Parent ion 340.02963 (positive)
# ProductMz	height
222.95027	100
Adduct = [M+H]+
Formula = C13H14BrN3O3
Smiles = C1(CNC(=O)c2cnn3cccc(Br)c23)COCCO1
Instrument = Orbitrap ID-X
Collision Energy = NCE 20
